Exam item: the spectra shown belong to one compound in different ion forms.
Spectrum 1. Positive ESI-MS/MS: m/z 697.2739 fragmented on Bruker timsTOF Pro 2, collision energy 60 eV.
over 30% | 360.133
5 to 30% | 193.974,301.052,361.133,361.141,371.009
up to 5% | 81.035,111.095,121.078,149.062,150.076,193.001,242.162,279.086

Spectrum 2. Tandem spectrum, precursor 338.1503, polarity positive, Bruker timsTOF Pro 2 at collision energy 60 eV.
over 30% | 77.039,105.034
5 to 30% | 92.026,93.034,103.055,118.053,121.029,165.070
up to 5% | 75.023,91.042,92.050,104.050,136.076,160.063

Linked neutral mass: 337.1423 from 697.2739 as [2M+Na]+, 337.1430 from 338.1503 as [M+H]+
Q: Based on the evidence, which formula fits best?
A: C19H19N3O3
Q: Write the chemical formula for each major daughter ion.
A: from the [M+H]+ precursor, 121.029 C7H5O2+; 118.053 C7H6N2+; 105.034 C7H5O+; 93.034 C6H5O+; 77.039 C6H5+
Q: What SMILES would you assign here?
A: CCN(C)C(=O)c1cccc(OCc2nnc(-c3ccccc3)o2)c1
